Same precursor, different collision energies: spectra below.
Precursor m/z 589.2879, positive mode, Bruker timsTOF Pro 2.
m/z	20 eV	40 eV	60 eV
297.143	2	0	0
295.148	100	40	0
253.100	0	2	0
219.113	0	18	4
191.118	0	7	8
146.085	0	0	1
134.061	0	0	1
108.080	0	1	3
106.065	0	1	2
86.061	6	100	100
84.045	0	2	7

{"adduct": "[2M+H]+", "formula": "C15H22N2O2S", "smiles": "CC(C)SCc1cccc(NC(=O)C2COCCN2)c1"}
